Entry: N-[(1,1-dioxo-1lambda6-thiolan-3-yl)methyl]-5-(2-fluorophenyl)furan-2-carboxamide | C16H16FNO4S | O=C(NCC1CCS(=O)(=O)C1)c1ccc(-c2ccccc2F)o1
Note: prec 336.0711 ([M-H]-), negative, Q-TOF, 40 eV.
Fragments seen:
63.9637 = 0.41 [O2S-], 78.9861 = 0.14 [CH3O2S-], 78.9890 = 0.03, 90.9868 = 0.83 [C2H3O2S-], 98.9906 = 0.03 [C4H3OS-], 110.0617 = 0.18 [C6H8NO-], 117.0012 = 0.20 [C4H5O2S-], 119.0316 = 0.07, 141.0341 = 0.11 [C10H5O-], 141.0364 = 0.05, 161.0409 = 1.00 [C10H6FO-], 174.0226 = 0.14 [C6H8NO3S-]
Ion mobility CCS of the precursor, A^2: 180.7
